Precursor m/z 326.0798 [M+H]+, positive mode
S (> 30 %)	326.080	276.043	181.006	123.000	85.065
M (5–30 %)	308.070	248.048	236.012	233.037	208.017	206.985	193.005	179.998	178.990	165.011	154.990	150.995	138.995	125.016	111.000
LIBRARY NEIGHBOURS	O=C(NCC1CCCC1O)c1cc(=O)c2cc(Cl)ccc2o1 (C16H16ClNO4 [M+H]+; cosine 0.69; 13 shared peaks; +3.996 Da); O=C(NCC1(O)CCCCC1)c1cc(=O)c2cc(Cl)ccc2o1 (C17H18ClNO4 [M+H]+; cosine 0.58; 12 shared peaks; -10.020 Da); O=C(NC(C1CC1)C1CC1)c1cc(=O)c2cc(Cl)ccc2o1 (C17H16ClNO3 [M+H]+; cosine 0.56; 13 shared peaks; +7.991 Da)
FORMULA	C15H16ClNO5
SMILES	c1(=O)cc(C(=O)NCC(C)(O)COC)oc2ccc(Cl)cc12
NAME	6-chloro-N-(2-hydroxy-3-methoxy-2-methylpropyl)-4-oxo-4H-chromene-2-carboxamide
INSTRUMENT	Bruker timsTOF Pro 2
COLLISION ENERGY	20/40/60 eV combined
CCS	176.3
